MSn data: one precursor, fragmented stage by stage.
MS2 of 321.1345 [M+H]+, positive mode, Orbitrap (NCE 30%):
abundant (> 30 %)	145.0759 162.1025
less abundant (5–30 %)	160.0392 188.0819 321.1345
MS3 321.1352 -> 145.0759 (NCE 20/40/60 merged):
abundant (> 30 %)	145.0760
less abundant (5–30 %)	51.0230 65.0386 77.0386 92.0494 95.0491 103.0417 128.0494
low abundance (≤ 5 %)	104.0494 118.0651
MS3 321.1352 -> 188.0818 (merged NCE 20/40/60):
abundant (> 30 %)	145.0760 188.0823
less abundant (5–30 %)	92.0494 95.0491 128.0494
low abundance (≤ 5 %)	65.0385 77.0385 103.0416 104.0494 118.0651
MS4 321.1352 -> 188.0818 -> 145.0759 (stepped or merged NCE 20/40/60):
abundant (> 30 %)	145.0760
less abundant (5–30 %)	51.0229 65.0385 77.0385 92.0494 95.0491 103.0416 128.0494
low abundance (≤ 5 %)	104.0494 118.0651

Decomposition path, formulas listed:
C18H17N4O2+ -(C9H8N2O2)-> C9H9N2+
C18H17N4O2+ -(C8H7NO)-> C10H10N3O+ -(CHNO)-> C9H9N2+
Empirical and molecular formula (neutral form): C18H16N4O2. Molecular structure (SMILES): c12ccccc1n(C)c(CNC(=O)Cc1noc3ccccc13)n2.
